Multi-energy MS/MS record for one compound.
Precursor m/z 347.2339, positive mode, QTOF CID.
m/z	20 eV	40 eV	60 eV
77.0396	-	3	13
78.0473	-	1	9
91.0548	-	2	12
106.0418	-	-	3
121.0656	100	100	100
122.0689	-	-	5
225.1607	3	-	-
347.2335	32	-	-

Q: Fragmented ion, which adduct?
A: [M+H]+
Q: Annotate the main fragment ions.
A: 121.0656 C8H9O+; 91.0548 C7H7+; 77.0396 C6H5+
Q: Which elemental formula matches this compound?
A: C20H30N2O3
Q: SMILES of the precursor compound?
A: COCC1(C(=O)N2CCCN(Cc3ccc(OC)cc3)CC2)CCC1
